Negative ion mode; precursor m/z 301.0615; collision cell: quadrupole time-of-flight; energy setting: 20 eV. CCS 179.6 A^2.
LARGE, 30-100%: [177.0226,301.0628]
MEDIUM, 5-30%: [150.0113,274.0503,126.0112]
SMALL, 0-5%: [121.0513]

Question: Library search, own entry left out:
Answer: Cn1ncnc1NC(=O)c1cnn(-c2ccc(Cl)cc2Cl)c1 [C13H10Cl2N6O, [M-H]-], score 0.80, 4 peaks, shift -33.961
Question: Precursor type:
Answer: [M-H]-
Question: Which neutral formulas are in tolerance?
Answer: C13H11ClN6O (+1.6 ppm), C8H16F2N4O2S2 (+1.7 ppm), C11H15FN4OS2 (+5.4 ppm), C7H13ClF2N6O3 (-5.9 ppm); 64 CHNOPSFCl formulas within 10 ppm
Question: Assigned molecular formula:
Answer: C13H11ClN6O
Question: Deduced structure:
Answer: Cn1cnc(NC(=O)c2cnn(-c3ccc(Cl)cc3)c2)n1
Question: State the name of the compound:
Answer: 1-(4-chlorophenyl)-N-(1-methyl-1H-1,2,4-triazol-3-yl)-1H-pyrazole-4-carboxamide
